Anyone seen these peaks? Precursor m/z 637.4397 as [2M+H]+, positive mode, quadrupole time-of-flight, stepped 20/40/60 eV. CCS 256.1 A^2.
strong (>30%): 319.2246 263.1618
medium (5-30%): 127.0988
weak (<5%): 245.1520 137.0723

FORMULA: C16H26N6O
FRAGMENTS: 319.2246 C16H27N6O+; 263.1618 C12H19N6O+; 127.0988 C5H11N4+
SMILES: c1(C(=O)NCc2nncn2CC)cc(C(C)C)n(C(C)(C)C)n1
